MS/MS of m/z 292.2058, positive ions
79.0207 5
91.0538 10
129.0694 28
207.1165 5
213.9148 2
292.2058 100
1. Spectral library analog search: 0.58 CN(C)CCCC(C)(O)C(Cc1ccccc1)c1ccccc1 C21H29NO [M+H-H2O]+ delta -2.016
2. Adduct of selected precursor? [M+H-H2O]+
3. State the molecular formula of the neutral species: C21H27NO
4. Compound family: Diphenylmethanes
5. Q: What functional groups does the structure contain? alcohol, tertiary amine, benzene ring, piperidine
6. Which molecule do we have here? Diphenidol
7. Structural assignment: OC(CCCN1CCCCC1)(c1ccccc1)c1ccccc1
8. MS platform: Orbitrap ID-X
9. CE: NCE 20
